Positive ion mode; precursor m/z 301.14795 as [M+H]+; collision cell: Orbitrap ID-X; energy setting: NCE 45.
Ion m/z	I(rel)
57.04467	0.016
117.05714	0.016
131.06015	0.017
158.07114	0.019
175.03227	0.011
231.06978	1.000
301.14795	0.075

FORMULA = C16H20N4S
FRAGMENTS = 231.06978 C11H11N4S+
RDBE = 9
SMILES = CC(C)CCSc1nnc(-c2c[nH]c3ccccc23)n1C
